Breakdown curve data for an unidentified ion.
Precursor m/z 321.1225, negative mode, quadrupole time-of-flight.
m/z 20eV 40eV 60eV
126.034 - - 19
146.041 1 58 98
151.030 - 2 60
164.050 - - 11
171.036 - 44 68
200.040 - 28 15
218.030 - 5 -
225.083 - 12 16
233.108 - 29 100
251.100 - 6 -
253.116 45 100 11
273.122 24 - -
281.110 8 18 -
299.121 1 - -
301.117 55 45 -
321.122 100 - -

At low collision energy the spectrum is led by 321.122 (C17H16F3N2O-); at high energy, 233.108 (C16H13N2-) takes over.
{"adduct": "[M-H]-", "formula": "C17H17F3N2O", "smiles": "O=C(NC1(C(F)F)CCCCC1)c1cnc2c(F)cccc2c1"}
